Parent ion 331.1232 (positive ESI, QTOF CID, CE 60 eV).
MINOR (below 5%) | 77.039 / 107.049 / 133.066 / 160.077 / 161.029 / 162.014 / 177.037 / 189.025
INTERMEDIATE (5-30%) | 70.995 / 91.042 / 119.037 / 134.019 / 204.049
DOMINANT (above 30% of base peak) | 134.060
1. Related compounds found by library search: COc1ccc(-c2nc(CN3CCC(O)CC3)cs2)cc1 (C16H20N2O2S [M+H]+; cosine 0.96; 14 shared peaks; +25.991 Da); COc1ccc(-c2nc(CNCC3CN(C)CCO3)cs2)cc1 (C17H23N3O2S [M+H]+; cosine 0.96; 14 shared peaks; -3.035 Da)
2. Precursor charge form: [M+H]+
3. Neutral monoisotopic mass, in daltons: 330.1150
4. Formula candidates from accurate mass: C13H19FN4O3S (-0.8 ppm), C16H18N4O2S (+2.7 ppm), C13H22ClF3N2S (+4.5 ppm), C13H22N4O2S2 (-7.6 ppm); 69 CHNOPSFCl formulas within 10 ppm
5. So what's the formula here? C16H18N4O2S
6. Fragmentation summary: 204.049 C11H10NOS+
7. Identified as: {[2-(4-methoxyphenyl)-1,3-thiazol-4-yl]methyl}(methyl)[(5-methyl-1,2,4-oxadiazol-3-yl)methyl]amine
8. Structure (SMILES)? c1(-c2nc(CN(C)Cc3noc(C)n3)cs2)ccc(OC)cc1
